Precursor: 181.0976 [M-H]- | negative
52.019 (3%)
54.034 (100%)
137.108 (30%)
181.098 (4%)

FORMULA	C9H14N2O2
FRAGMENTS	137.108 C8H13N2-
NEUTRAL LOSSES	CO2 (carbon dioxide) to 137.108
SMILES	Cn1nc(C(C)(C)C)cc1C(=O)O
INSTRUMENT	Orbitrap ID-X
COLLISION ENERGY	NCE 30%
